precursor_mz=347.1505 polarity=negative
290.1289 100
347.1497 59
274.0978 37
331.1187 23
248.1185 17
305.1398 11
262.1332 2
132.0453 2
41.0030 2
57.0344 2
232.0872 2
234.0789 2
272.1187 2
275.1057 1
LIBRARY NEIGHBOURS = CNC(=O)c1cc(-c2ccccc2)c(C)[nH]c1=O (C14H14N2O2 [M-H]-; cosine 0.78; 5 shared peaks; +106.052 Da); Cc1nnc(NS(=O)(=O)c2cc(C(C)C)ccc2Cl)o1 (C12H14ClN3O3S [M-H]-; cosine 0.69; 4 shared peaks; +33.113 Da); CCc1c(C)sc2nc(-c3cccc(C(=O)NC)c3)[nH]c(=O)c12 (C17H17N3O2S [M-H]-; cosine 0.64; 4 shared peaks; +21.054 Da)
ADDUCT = [M-H]-
FORMULA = C20H20N4O2
SMILES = CCc1c(-c2ccc(C(=O)NC)nc2)cnc(N)c1-c1ccc(O)cc1
INSTRUMENT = Orbitrap ID-X
COLLISION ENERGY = NCE 45
